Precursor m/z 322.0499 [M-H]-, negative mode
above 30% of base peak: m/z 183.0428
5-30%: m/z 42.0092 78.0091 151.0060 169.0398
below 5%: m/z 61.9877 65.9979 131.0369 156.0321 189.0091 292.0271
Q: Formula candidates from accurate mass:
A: C7H11F5N5O2P (+0.4 ppm), C16H10ClN5O (-0.7 ppm), C14H14FN3OS2 (+2.9 ppm); 41 CHNOPSFCl formulas within 5 ppm
Q: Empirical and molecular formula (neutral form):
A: C16H10ClN5O
Q: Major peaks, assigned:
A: 65.9979 C3NO-
Q: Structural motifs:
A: ketone, nitrile, benzene ring, aryl chloride
Q: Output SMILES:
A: N#CC(C(=O)c1ccccc1)c1nnnn1-c1ccc(Cl)cc1
Q: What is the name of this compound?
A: 2-[1-(4-chlorophenyl)-1H-tetraazol-5-yl]-3-oxo-3-phenylpropanenitrile
Q: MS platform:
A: Orbitrap ID-X
Q: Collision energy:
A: NCE 60
